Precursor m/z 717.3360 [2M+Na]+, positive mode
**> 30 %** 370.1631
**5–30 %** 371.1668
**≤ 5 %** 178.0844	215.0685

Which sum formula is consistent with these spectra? C19H25NO5. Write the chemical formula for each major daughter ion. 370.1631 C19H25NNaO5+. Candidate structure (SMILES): O=C(O)CCN(C(=O)c1ccccc1OCC1CC1)C1CCOCC1. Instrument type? Bruker timsTOF Pro 2. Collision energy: 40 eV. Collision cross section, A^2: 255.6.
